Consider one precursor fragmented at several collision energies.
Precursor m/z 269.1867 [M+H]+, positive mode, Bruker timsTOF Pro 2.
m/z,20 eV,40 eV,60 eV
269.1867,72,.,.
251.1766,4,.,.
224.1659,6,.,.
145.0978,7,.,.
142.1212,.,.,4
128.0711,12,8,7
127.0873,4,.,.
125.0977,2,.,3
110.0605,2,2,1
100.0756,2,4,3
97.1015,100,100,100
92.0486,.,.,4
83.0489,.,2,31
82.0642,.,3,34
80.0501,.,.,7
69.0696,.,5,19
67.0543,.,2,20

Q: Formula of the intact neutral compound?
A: C14H24N2O3
Q: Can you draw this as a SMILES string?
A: CCC1(C(=O)NCC2CCC(C(N)=O)O2)CCCC1
